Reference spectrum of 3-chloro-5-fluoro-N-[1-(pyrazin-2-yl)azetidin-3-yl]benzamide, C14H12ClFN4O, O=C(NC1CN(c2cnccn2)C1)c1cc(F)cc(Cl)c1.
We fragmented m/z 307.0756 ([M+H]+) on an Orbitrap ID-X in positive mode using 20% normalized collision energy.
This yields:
307.076 100
289.065 5
156.985 4
152.082 2
134.071 61
108.055 5
